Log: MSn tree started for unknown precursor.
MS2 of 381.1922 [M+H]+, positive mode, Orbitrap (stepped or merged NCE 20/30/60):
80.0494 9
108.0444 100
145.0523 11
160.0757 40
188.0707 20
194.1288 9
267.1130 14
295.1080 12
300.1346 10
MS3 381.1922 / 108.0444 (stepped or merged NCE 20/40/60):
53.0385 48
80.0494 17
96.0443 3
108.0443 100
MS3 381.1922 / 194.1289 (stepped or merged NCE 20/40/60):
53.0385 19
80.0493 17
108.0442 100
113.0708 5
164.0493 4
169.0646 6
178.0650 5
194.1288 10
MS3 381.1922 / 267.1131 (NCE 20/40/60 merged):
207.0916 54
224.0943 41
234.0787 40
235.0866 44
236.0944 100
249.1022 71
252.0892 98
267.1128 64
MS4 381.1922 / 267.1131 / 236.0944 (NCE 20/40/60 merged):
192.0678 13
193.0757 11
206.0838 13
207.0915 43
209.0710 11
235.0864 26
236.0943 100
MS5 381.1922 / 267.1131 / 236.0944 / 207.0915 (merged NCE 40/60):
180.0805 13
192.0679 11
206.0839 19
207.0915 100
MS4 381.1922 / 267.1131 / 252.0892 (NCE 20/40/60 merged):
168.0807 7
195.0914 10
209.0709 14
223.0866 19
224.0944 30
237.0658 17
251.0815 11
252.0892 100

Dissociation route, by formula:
C21H25N4O3+, minus C15H19N3O2 gives C6H6NO+
C21H25N4O3+, minus C11H9NO2 gives C10H16N3O+
Question: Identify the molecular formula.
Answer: C21H24N4O3
Question: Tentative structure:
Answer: COc1ccc2[nH]cc(CC(=O)N3CCN(C(=O)c4cccn4C)CC3)c2c1
